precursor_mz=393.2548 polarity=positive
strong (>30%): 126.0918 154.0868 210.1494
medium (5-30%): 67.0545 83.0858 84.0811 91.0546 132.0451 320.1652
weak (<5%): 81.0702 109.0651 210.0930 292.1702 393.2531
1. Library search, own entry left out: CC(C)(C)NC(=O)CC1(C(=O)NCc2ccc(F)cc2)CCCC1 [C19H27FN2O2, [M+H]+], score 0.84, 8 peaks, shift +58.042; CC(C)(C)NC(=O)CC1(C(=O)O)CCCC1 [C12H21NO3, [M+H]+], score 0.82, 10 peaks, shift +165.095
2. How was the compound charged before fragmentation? [M+H]+
3. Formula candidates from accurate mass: C16H34FN6O2P (+2.6 ppm), C25H32N2O2 (+2.9 ppm), C15H36N8S2 (-7.4 ppm); 37 CHNOPSFCl formulas within 10 ppm
4. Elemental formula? C25H32N2O2
5. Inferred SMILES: CC(C)(C)NC(=O)CC1(C(=O)Nc2ccccc2Cc2ccccc2)CCCC1
6. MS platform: Bruker timsTOF Pro 2
7. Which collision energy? stepped 20/40/60 eV
8. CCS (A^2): 199.6
